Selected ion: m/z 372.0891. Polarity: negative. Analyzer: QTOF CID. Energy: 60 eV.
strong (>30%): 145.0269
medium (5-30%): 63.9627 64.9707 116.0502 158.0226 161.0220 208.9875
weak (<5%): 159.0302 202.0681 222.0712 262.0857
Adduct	[M-H]-
Neutral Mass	373.0959
Formula	C17H18F3NO3S
Fragments	145.0269 C7H4F3-; 116.0502 C8H6N-; 64.9707 HO2S-; 63.9627 O2S-
Groups	sulfonamide, benzene ring, trifluoromethyl
Smiles	O=S(=O)(NCc1ccc(COCC)cc1)c1ccc(C(F)(F)F)cc1
